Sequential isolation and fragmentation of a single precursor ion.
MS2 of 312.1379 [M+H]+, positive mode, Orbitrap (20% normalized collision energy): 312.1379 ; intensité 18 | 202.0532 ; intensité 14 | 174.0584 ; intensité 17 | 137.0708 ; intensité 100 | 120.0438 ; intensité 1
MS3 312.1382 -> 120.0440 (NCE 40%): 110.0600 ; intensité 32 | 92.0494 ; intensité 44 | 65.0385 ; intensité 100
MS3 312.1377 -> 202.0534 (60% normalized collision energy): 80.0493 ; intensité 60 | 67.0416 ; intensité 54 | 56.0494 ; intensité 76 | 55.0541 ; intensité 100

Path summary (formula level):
C14H22N3O3S+ -(C7H16N2O2S)-> C7H6NO+
C14H22N3O3S+ -(C6H10N2)-> C8H12NO3S+
formula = C14H21N3O3S
smiles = C=CCN(C(=O)c1c(C)nn(C)c1C)C1CCS(=O)(=O)C1
name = N-(1,1-dioxo-1lambda6-thiolan-3-yl)-1,3,5-trimethyl-N-(prop-2-en-1-yl)-1H-pyrazole-4-carboxamide
